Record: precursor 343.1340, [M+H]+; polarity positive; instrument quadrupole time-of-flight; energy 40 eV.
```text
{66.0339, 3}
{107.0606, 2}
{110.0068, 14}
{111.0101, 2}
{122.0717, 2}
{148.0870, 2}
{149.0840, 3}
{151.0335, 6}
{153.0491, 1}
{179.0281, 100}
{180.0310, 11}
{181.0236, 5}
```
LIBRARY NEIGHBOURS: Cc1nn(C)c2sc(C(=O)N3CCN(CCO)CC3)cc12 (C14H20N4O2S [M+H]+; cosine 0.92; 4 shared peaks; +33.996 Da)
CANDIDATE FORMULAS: C8H20ClFN10S (+0.5 ppm), C16H18N6OS (+1.3 ppm), C10H20ClF5N4O (+6.3 ppm); 73 CHNOPSFCl formulas within 10 ppm
FORMULA: C16H18N6OS
GROUPS: amide; piperazine; thiophene; pyrazole; pyrimidine
SMILES: Cc1nn(C)c2sc(C(=O)N3CCN(c4ncccn4)CC3)cc12
